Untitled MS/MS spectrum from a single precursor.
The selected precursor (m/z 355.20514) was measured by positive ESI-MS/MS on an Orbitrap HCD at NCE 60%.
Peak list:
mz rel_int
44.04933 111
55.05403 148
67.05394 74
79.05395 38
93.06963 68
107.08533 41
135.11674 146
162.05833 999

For [M+H]+ the neutral molecule weighs 355.20514 - 1.0073 = 354.1979.
Accurate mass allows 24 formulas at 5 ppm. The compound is C18H30N2O3S (+0.4 ppm, 5 rings plus double bonds).
Sub-formulas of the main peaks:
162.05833 C6H12NO2S+, loss of C12H19NO
135.11674 C10H15+, loss of C8H16N2O3S
107.08533 C8H11+, loss of C10H20N2O3S
93.06963 C7H9+, loss of C11H22N2O3S
79.05395 C6H7+, loss of C12H24N2O3S
67.05394 C5H7+, loss of C13H24N2O3S
55.05403 C4H7+, loss of C14H24N2O3S
44.04933 C2H6N+, loss of C16H25NO3S
For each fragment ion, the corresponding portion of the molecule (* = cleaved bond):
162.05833 *CN(C)C1CCS(=O)(=O)C1
135.11674 *C1C2CC3CC(C2)CC1C3
So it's C1(N(C)CC(=O)N(C)C2C3CC4CC(C3)CC2C4)CCS(=O)(=O)C1, which fits C18H30N2O3S.
Heads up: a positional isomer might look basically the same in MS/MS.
